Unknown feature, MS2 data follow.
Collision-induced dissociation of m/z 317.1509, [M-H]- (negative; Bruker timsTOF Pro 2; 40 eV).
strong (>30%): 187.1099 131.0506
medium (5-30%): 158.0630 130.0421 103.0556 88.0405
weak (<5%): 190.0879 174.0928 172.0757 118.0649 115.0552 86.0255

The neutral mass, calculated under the [M-H]- assumption, is 317.1509 + 1.0073 = 318.1582 Da.
10 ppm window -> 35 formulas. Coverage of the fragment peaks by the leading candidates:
C17H22N2O4 +0.7 ppm, 100%
C10H19FN8O3 +5.5 ppm, 100%
C15H19FN6O -7.1 ppm, 98%
C13H18N8O2 +9.1 ppm, 99%
Tied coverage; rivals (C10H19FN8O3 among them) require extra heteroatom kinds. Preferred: C17H22N2O4, +0.7 ppm, RDBE 8.
Major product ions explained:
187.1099 C8H15N2O3-, loss of C9H6O
158.0630 C10H8NO-, loss of C7H13NO3
131.0506 C9H7O-, loss of C8H14N2O3
130.0421 C9H6O-, loss of C8H15N2O3
103.0556 C8H7-, loss of C9H14N2O4
88.0405 C3H6NO2-, loss of C14H15NO2
86.0255 C3H4NO2-, loss of C14H17NO2
Bond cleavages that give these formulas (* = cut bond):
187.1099 *N1CCOC(CN(C)CC(=O)O)C1
131.0506 *C(=O)C1Cc2ccccc21
130.0421 *C(=O)C1Cc2ccccc21
103.0556 *C1Cc2ccccc21
The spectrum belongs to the C17H22N2O4 compound CN(CC(=O)O)CC1CN(C(=O)C2Cc3ccccc32)CCO1.
